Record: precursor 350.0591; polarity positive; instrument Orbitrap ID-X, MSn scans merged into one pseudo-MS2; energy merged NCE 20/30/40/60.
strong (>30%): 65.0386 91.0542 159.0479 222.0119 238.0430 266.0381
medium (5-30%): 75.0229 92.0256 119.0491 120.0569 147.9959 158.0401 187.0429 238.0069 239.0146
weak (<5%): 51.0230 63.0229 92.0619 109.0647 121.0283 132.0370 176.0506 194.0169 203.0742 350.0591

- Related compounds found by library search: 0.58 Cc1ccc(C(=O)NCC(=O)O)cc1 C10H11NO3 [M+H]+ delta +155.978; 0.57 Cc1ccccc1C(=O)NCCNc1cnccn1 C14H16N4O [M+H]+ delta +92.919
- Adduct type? [M+H]+
- Determine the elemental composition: C17H13ClFNO4
- What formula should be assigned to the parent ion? C17H14ClFNO4+
- Name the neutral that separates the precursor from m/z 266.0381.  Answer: C4H4O2
- Name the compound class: Benzene and substituted derivatives / 2-phenoxypropionic acid esters
- What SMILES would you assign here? c1(F)cc(Cl)cnc1Oc1ccc(OC(C)C(=O)OCC#C)cc1
- Identify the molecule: Clodinafop-Propargyl
